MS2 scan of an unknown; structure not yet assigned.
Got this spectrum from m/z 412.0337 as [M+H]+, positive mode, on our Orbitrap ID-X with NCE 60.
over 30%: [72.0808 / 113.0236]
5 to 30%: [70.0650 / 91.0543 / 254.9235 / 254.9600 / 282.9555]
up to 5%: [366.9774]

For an [M+H]+ ion, the uncharged species has mass 412.0337 - 1.0073 = 411.0264 Da.
Allowing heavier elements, C16H18BrN3O3S fits at +2.9 ppm (RDBE 9).
Which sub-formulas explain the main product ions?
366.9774 C14H12BrN2O3S+, loss of dimethylamine or ethylamine (C2H7N)
282.9555 C10H8BrN2OS+, loss of C6H11NO2
254.9600 C9H8BrN2S+, loss of C7H11NO3
254.9235 C8H4BrN2OS+, loss of C8H15NO2
113.0236 C5H5O3+, loss of C11H14BrN3S
72.0808 C4H10N+, loss of C12H9BrN2O3S
70.0650 C4H8N+, loss of C12H11BrN2O3S
These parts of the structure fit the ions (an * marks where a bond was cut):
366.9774 *CCN(C(=O)C1=COCCO1)c1nc2ccc(Br)cc2s1
282.9555 *CCN(C(*)=O)c1nc2ccc(Br)cc2s1
254.9600 *CCN(*)c1nc2ccc(Br)cc2s1
254.9235 *C(=O)N(*)c1nc2ccc(Br)cc2s1
Solution: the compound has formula C16H18BrN3O3S and SMILES O1CCOC=C1C(=O)N(CCN(C)C)c1nc2ccc(Br)cc2s1.
